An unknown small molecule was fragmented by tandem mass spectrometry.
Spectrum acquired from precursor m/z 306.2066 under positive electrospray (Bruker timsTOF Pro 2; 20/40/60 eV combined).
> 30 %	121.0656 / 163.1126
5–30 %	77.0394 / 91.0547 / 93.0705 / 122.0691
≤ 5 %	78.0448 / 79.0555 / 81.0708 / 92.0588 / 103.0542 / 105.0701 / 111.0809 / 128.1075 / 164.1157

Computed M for [M+H]+: 306.2066 - 1.0073 = 305.1993
Mass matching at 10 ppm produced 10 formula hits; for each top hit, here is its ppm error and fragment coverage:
C18H27NO3 +0.8 ppm, 95%
C12H28N5O2P +4.1 ppm, 15%
C11H24FN7O2 +5.8 ppm, 15%
C16H24FN5 -7.4 ppm, 95%
C14H23N7O +9.6 ppm, 95%
Fragments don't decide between C18H27NO3 and C16H24FN5 here. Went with C18H27NO3 (+0.8 ppm, RDBE 6).
MS2 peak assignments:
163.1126 C11H15O+, loss of C7H13NO2
121.0656 C8H9O+, loss of C10H19NO2
93.0705 C7H9+, loss of C11H19NO3
91.0547 C7H7+, loss of C11H21NO3; benzyl/tropylium
81.0708 C6H9+, loss of C12H19NO3
77.0394 C6H5+, loss of C12H23NO3; phenyl
Substructure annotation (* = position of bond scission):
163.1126 *Cc1ccc(C)cc1OC(C)C
121.0656 *Cc1ccc(C)cc1O*
93.0705 *c1ccc(C)cc1*
91.0547 *c1ccc(C)cc1*
What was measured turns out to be Cc1ccc(CNC(=O)C2CCC(O)CC2)c(OC(C)C)c1, i.e. C18H27NO3.
